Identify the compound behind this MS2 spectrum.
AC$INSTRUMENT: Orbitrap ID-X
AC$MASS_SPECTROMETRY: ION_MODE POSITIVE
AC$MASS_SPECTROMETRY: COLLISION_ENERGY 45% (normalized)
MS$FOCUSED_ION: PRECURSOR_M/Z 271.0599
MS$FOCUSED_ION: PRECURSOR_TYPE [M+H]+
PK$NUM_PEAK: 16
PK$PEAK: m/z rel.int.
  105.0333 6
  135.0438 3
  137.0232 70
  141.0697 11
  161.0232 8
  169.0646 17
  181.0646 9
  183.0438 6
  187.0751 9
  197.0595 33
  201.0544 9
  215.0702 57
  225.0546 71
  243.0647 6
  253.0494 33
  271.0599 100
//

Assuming [M+H]+, what neutral mass results? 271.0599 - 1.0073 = 270.0526 Da.
5 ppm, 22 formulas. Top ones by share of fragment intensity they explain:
C13H12F2O2S +0.1 ppm, 86%
C15H10O5 -0.7 ppm, 100%
C7H12ClFN4O4 -1.8 ppm, 78%
C9H11N4O4P +3.1 ppm, 49%
C8H10N6O3S -3.3 ppm, 69%
Result: C15H10O5 explains the most MS/MS signal at -0.7 ppm, RDBE 11.
Explained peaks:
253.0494 C15H9O4+, loss of water (H2O)
243.0647 C14H11O4+, loss of carbon monoxide (CO)
225.0546 C14H9O3+, loss of CH2O2
161.0232 C9H5O3+, loss of C6H6O2
135.0438 C8H7O2+, loss of C7H4O3
For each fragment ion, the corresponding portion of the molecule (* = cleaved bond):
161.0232 *c1coc2cc(O)ccc2c1=O
Natural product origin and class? Shikimates and Phenylpropanoids > Isoflavonoids > Isoflavones
From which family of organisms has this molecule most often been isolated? Fabaceae
Our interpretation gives 3',4',7-Trihydroxyisoflavone (C15H10O5): O=c1c(-c2ccc(O)c(O)c2)coc2cc(O)ccc12
